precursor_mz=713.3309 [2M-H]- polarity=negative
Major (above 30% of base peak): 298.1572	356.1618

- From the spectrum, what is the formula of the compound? C19H23N3O4
- Major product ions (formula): 356.1618 C19H22N3O4-; 298.1572 C17H20N3O2-
- Unsaturation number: 10
- 2D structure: O=C(c1cc(C)c(OCC(=O)O)c(C)c1)N1CCCC(n2cccn2)C1
- Instrument: Bruker timsTOF Pro 2
- Collision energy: stepped 20/40/60 eV
- Collision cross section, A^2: 256.4
